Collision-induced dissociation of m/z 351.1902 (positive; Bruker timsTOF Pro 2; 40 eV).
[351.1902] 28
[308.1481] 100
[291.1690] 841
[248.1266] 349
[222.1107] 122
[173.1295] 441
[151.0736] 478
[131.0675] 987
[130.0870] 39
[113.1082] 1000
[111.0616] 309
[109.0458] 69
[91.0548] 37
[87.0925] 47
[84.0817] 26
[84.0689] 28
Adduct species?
[M+H]+
Candidate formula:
C16H25F3N2O3
Determine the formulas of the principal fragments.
308.1481 C14H21F3NO3+, 291.1690 C14H22F3N2O+, 248.1266 C12H17F3NO+, 222.1107 C10H15F3NO+, 173.1295 C8H17N2O2+, 151.0736 C7H10F3+, 131.0675 C7H9F2+, 113.1082 C6H13N2+
Functional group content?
carboxylic acid; amide; tertiary amine; piperazine; trifluoromethyl
Give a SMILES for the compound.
CC(CC(=O)O)N1CCN(C(=O)C2CCCC(C(F)(F)F)C2)CC1
